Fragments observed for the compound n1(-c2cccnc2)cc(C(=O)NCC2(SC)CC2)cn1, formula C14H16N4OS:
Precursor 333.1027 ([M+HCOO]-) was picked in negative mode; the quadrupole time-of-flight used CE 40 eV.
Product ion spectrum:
ProductMz  height     Annotation
93.0449    0.17
117.0453   0.45
144.0562   1.00       C8H6N3-
170.0366   0.03       C9H4N3O-
212.0831   0.03       C12H10N3O-
260.0859   0.10       C13H14N3OS-
